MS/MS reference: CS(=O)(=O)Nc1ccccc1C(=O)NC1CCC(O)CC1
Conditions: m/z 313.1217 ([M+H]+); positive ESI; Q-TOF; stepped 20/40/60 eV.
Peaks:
**TALL (30-100%)** 119.037 [C7H5NO+],198.023 [C8H8NO3S+]
**MEDIUM (5-30%)** 81.070 [C6H9+],92.026 [C6H4O+],104.050 [C7H6N+],105.057 [C7H7N+],114.092 [C6H12NO+],116.107 [C6H14NO+],120.045 [C7H6NO+],132.045 [C8H6NO+],134.061 [C8H8NO+],136.064 [C7H8N2O+],200.018,215.049 [C8H11N2O3S+],234.137 [C13H18N2O2+],295.111 [C14H19N2O3S+],313.122 [C14H21N2O4S+]
**SHORT (0-5%)** 79.055 [C6H7+],133.053 [C8H7NO+]
